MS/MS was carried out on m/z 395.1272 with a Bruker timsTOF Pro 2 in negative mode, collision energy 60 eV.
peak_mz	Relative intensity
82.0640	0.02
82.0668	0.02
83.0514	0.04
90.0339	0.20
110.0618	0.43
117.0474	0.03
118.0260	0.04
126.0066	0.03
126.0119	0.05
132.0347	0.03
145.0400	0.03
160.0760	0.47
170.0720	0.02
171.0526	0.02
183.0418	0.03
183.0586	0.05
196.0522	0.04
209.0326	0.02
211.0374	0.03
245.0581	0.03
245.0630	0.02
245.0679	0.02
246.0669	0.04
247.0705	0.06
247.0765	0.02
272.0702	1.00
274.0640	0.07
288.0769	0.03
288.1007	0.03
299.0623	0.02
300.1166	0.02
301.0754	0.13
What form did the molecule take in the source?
[M-H]-
Formula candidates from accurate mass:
C14H28F3O5PS (-0.6 ppm), C21H21ClN4O2 (-2.1 ppm), C13H18FN10O2P (+2.3 ppm), C12H25F4N4O2PS (-6.9 ppm), C18H24F4O3S (-9.5 ppm); 162 CHNOPSFCl formulas within 10 ppm
Best-fit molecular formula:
C21H21ClN4O2
Write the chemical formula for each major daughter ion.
90.0339 C6H4N-
What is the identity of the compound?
2-chloro-N-(3-methyl-1-phenyl-1H-pyrazol-5-yl)-5-(2-methylpropanamido)benzamide
Best-matching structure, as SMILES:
Cc1cc(NC(=O)c2cc(NC(=O)C(C)C)ccc2Cl)n(-c2ccccc2)n1
